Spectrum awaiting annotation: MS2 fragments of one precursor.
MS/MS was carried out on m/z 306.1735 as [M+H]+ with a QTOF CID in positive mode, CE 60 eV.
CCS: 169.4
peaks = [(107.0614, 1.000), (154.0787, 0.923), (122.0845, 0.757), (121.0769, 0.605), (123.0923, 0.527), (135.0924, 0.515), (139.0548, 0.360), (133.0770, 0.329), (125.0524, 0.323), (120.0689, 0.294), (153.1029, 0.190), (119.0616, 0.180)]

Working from [M+H]+: M = 306.1735 - 1.0073 = 305.1662 Da.
Exam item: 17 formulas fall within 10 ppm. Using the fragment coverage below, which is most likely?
C12H21F2N5O2 -0.4 ppm, 86%
C15H20FN5O +3.4 ppm, 100%
C15H23N5S -3.9 ppm, 95%
C18H19N5 +7.1 ppm, 95%
C10H23N7O2S +9.3 ppm, 92%
Evidence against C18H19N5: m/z 125.0524 is matched only by C6H6FN2+ from C15H20FN5O.
Fragment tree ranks C15H20FN5O first (+3.4 ppm, RDBE 8).
Which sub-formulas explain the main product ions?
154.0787 C7H9FN3+, loss of C8H12N2O
153.1029 C8H13N2O+, loss of C7H8FN3
125.0524 C6H6FN2+, loss of C9H15N3O
Structural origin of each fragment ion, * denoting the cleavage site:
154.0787 *CNc1ncnc(CC)c1F
153.1029 *C1CCOC1c1nccn1C
125.0524 *c1ncnc(CC)c1F
Candidate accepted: CCc1ncnc(NCC2CCOC2c2nccn2C)c1F, C15H20FN5O.
